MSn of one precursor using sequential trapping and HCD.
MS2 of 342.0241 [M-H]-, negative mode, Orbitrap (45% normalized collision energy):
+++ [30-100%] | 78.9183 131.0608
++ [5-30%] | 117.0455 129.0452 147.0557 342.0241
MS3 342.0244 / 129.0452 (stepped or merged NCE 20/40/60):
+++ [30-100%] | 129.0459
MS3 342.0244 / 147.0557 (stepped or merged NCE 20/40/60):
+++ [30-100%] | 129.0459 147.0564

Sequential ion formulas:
C16H13BrN3O-, minus C8H8BrNO gives C8H5N2-
Neutral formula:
C16H14BrN3O
What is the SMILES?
O=C(Cc1c[nH]c2ncccc12)NCc1cccc(Br)c1
Which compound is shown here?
N-[(3-BROMOPHENYL)METHYL]-2-{1H-PYRROLO[2,3-B]PYRIDIN-3-YL}ACETAMIDE
